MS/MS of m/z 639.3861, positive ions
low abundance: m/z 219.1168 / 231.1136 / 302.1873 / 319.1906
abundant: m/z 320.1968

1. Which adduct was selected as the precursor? [2M+H]+
2. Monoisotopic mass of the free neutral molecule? 319.1896
3. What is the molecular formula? C17H25N3O3
4. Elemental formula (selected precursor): C34H51N6O6+
5. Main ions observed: 320.1968 C17H26N3O3+; 302.1873 C17H24N3O2+; 231.1136 C13H15N2O2+
6. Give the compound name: 3-[4-(1-hydroxypropan-2-yl)-1,4-diazepane-1-carbonyl]-N-methylbenzamide
7. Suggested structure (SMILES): CNC(=O)c1cccc(C(=O)N2CCCN(C(C)CO)CC2)c1
8. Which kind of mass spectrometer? Bruker timsTOF Pro 2
9. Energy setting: 40 eV
10. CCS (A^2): 239.1
